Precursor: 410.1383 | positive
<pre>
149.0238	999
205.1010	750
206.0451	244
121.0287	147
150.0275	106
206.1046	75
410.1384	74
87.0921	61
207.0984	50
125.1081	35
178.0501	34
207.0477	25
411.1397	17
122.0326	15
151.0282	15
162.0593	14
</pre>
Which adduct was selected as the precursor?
[M+H]+
Molecular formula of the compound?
C18H23N3O6S
Annotate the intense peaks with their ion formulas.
206.0451 C10H8NO4+, 178.0501 C9H8NO3+, 149.0238 C8H5O3+, 125.1081 C7H13N2+, 121.0287 C7H5O2+, 87.0921 C4H11N2+
Record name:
N-{2-[4-(1,1-dioxo-1lambda6-thiolan-3-yl)piperazin-1-yl]-2-oxoethyl}-1,3-dioxaindane-5-carboxamide
Compound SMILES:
C(=O)(NCC(=O)N1CCN(C2CCS(=O)(=O)C2)CC1)c1ccc2c(c1)OCO2
Which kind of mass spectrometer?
Bruker timsTOF Pro 2
Which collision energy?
20/40/60 eV combined
Collision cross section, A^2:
190.7
